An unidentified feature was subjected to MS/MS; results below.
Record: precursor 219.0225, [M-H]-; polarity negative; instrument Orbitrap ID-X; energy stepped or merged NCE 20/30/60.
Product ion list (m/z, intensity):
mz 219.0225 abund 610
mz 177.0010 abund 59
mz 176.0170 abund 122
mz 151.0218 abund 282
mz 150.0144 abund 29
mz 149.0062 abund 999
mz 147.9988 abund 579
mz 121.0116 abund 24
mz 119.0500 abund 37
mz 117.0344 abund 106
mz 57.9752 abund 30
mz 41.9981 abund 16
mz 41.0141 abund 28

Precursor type [M-H]-; M(neutral) = 219.0225 + 1.0073 = 220.0298 Da.
Even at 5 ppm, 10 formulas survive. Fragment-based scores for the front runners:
C5H9ClN6S -0.1 ppm, 78%
C8H10FO4P -1.4 ppm, 6%
C12H9ClO2 +3.0 ppm, 6%
C11H9O3P +3.8 ppm, 6%
C10H8N2O2S -4.0 ppm, 100%
m/z 151.0218 fits C10H8N2O2S (as C8H7OS-) and rules out C5H9ClN6S.
Given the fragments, C10H8N2O2S is the most plausible formula (-4.0 ppm; RDBE 8).
Sub-formulas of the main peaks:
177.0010 C9H5O2S-, loss of CH2N2
176.0170 C9H6NOS-, loss of isocyanic acid (CHNO)
151.0218 C8H7OS-, loss of C2N2O
149.0062 C8H5OS-, loss of C2H2N2O
147.9988 C8H4OS-, loss of C2H3N2O
119.0500 C8H7O-, loss of C2N2OS
117.0344 C8H5O-, loss of C2H2N2OS
Answer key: Z-5-(4-Hydroxybenzylidene)-2-imino-1,3-thiazolidin-4-one (C10H8N2O2S); SMILES O=C1N=C(N)SC1=Cc1ccc(O)cc1
What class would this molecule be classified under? Phenols / 1-hydroxy-2-unsubstituted benzenoids
